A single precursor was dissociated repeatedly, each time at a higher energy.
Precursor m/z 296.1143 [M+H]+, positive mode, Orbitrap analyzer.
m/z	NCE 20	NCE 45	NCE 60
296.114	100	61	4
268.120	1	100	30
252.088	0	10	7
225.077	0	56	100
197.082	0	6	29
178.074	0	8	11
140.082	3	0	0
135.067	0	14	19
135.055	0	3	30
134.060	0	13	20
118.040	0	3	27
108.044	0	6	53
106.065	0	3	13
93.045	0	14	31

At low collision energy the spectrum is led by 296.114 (C15H14N5O2+); at high energy, 225.077 (C12H9N4O+) takes over.
fragments	268.120 C14H14N5O+, 225.077 C12H9N4O+, 197.082 C11H9N4+, 178.074 C9H10N2O2+, 135.067 C6H7N4+, 135.055 C7H7N2O+, 134.060 C8H8NO+, 118.040 C6H4N3+
formula	C15H13N5O2
smiles	CC1Oc2ccc(Nc3ncnc4[nH]ccc34)cc2NC1=O
